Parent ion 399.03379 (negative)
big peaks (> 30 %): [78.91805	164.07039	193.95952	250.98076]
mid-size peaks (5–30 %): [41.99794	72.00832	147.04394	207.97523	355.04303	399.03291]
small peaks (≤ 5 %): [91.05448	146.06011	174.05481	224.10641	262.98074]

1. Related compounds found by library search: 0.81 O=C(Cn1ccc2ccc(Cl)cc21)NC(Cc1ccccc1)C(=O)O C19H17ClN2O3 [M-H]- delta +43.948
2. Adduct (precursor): [M-H]-
3. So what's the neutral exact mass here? 400.0423
4. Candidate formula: C19H17BrN2O3
5. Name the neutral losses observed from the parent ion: CO2 (carbon dioxide) to 355.04303
6. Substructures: carboxylic acid, amide, benzene ring, indole, aryl bromide
7. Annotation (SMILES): O=C(Cn1ccc2c(Br)cccc21)NC(Cc1ccccc1)C(=O)O
8. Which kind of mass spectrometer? Orbitrap ID-X
9. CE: stepped or merged NCE 20/30/60
